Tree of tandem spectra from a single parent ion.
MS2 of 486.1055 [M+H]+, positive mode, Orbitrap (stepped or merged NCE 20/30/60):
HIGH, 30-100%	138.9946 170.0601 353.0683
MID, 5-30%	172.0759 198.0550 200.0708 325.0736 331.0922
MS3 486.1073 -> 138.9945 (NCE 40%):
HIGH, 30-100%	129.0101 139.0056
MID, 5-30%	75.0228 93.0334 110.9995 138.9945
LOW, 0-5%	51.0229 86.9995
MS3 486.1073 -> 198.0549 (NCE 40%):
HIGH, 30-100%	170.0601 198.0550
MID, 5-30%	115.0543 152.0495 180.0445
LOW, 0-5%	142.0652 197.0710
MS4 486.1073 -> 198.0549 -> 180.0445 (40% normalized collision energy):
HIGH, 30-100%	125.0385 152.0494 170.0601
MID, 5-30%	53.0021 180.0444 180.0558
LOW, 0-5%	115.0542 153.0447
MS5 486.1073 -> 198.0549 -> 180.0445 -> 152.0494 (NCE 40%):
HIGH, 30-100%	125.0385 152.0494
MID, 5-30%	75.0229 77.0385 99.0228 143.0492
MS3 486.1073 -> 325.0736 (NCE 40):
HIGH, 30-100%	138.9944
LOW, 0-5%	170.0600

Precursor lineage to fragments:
C23H21ClN3O7+ -(C16H17N3O6)-> C7H4ClO+
C23H21ClN3O7+ -(C11H13ClN2O5)-> C12H8NO2+ -(H2O)-> C12H6NO+ -(CO)-> C11H6N+
C23H21ClN3O7+ -(C5H7NO5)-> C18H14ClN2O2+
FORMULA	C23H20ClN3O7
SMILES	O=C(O)CC(NC(=O)C(Cc1cc(=O)[nH]c2ccccc12)NC(=O)c1ccc(Cl)cc1)C(=O)O
